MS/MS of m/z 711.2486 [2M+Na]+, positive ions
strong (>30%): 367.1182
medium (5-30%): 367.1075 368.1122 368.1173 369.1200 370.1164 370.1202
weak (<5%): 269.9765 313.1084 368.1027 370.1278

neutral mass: 344.1292
formula: C19H21ClN2O2
fragments: 367.1182 C19H21ClN2NaO2+
instrument: Bruker timsTOF Pro 2
collision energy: 60 eV
ccs: 241.6
